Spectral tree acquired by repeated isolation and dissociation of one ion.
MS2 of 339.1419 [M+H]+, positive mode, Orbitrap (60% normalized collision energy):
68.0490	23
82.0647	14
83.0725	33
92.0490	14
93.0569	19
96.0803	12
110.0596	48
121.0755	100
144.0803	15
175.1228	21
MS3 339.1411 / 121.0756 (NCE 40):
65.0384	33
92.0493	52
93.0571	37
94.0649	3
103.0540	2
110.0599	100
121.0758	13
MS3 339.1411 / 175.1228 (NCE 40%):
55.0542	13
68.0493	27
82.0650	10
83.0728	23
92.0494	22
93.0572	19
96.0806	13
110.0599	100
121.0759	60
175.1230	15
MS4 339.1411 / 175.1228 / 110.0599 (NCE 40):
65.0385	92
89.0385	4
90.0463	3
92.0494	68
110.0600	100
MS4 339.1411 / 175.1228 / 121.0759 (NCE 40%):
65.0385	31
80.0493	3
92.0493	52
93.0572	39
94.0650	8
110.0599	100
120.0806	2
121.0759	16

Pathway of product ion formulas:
C16H18F3N4O+, minus C9H9F3N2O gives C7H9N2+
C16H18F3N4O+, minus C5H3F3N2O gives C11H15N2+, minus C4H6 gives C7H9N2+
- Anyone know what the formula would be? C16H17F3N4O
- Inferred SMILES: O(c1nccc(C(F)(F)F)n1)C1CCN(Cc2ccccn2)CC1
